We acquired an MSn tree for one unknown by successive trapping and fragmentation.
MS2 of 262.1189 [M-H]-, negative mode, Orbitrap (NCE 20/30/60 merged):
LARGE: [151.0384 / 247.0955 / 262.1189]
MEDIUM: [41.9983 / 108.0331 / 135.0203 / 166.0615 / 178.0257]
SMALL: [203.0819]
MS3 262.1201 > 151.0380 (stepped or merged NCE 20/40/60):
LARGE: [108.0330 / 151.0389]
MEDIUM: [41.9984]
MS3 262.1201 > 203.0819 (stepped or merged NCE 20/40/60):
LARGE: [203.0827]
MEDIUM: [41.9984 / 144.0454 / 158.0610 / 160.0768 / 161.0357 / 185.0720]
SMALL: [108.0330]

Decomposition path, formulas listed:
C13H16N3O3- -(C7H11O)-> C6H5N3O2-
C13H16N3O3- -(C2H5NO)-> C11H11N2O2-
- Molecular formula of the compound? C13H17N3O3
- Molecular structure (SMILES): n1cc(NC(=O)C2CC2(C)C)cc(C(N)=O)c1OC
